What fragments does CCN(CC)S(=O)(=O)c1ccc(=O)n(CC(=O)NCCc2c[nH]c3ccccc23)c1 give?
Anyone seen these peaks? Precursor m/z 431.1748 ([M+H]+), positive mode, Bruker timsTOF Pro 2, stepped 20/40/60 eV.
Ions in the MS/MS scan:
108.044 (8), 123.092 (5), 136.043 (8), 144.081 (14), 151.124 (7), 161.108 (4), 172.007 (4), 179.119 (19), 200.002 (8), 243.080 (36), 271.075 (100), 273.073 (7)
Ion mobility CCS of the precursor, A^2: 193.6
